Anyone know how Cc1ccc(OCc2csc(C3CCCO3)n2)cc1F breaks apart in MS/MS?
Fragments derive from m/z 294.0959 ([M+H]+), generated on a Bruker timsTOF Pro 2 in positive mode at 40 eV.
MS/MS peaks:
71.0492/100
98.0063/2
150.0375/18
168.0479/9
169.0559/7
CCS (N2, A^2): 165.8
